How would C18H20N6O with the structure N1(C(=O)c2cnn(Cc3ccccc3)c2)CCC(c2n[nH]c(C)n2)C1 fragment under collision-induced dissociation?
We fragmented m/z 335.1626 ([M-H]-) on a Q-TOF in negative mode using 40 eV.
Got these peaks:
(108.0571,23) (C5H6N3-)
(122.0717,34) (C6H8N3-)
(149.0838,9) (C7H9N4-)
(151.0985,100) (C7H11N4-)
(335.1638,10) (C18H19N6O-)
Collision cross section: 182.3
